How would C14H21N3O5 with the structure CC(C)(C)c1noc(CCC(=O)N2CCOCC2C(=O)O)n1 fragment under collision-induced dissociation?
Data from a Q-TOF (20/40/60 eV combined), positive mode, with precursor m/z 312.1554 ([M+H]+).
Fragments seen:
strong (>30%): 86.060 181.098 214.071 312.156
medium (5-30%): 132.066 294.146
